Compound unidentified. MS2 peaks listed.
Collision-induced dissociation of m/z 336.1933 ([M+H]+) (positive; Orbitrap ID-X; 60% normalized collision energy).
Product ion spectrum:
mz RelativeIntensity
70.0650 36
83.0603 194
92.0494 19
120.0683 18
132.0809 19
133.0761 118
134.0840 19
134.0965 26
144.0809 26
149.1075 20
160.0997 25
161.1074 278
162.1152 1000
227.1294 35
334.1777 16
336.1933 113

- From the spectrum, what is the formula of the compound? C18H21N7
- Which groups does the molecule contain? aniline nitrogen; pyridine; pyrrolidine; imidazole; pyrimidine
- Propose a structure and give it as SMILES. Cc1nccn1-c1cc(NCc2ccnc(N3CCCC3)c2)ncn1
- Record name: 6-(2-methyl-1H-imidazol-1-yl)-N-{[2-(pyrrolidin-1-yl)pyridin-4-yl]methyl}pyrimidin-4-amine
